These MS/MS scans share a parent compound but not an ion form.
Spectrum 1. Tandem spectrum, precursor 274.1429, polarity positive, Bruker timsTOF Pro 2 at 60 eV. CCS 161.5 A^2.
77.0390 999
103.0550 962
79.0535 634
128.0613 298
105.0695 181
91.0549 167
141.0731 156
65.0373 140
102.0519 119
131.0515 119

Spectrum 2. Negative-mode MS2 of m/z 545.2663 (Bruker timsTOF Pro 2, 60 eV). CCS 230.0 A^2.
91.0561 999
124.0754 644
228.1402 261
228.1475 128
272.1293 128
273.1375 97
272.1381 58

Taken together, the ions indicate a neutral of 273.1356 from 274.1429 as [M+H]+, 273.1368 from 545.2663 as [2M-H]-.
1. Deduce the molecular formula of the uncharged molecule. C16H19NO3
2. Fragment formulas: from the [M+H]+ precursor, 105.0695 C8H9+, 103.0550 C8H7+, 91.0549 C7H7+, 79.0535 C6H7+, 77.0390 C6H5+
3. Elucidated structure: O=C(O)c1cccc(CCNC(=O)C2CC2C2CC2)c1
4. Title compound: 3-[2-({[1,1'-bi(cyclopropane)]-2-yl}formamido)ethyl]benzoic acid
